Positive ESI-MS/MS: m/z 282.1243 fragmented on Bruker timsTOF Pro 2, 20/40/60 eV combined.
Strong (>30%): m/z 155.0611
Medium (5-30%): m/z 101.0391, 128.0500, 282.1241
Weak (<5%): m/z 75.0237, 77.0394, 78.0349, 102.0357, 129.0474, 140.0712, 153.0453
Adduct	[M+H]+
Candidate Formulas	C13H16FN3O3 (-1.9 ppm), C16H15N3O2 (+2.1 ppm), C8H19N5O4S (+4.4 ppm); 22 CHNOPSFCl formulas within 10 ppm
Formula	C16H15N3O2
Fragments	155.0611 C10H7N2+, 128.0500 C9H6N+, 101.0391 C8H5+
Smiles	CC1(C)CC(=O)N(Cc2cn3ccccc3c2C#N)C1=O
